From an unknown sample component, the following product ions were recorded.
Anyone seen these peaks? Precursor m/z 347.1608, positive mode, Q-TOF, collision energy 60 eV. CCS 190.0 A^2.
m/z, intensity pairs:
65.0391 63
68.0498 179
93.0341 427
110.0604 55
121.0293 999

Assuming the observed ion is [M+H]+, M is 347.1608 - 1.0073 = 346.1535 Da.
A 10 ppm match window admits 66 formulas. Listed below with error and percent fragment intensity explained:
C11H22N8O3S -0.1 ppm, 100%
C15H23FN2O6 -1.4 ppm, 100%
C18H22N2O5 +1.9 ppm, 100%
C11H20ClFN10 -2.8 ppm, 100%
C13H23ClN6O3 +4.4 ppm, 100%
Tied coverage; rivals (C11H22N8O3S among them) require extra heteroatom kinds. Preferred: C18H22N2O5, +1.9 ppm, RDBE 9.
Proposed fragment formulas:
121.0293 C7H5O2+, loss of C11H18N2O3
110.0604 C6H8NO+, loss of C12H15NO4
93.0341 C6H5O+, loss of C12H18N2O4
68.0498 C4H6N+, loss of C14H17NO5
65.0391 C5H5+, loss of C13H18N2O5
Structural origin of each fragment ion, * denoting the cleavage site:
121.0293 *Oc1ccc(C(*)=O)cc1
110.0604 *Cc1c(C)noc1C
93.0341 *Oc1ccc(*)cc1
Identity: methyl 3-(1-{4-[(3,5-dimethyl-1,2-oxazol-4-yl)methoxy]phenyl}-N-methylformamido)propanoate, C18H22N2O5, structure COC(=O)CCN(C)C(=O)c1ccc(OCc2c(C)noc2C)cc1.
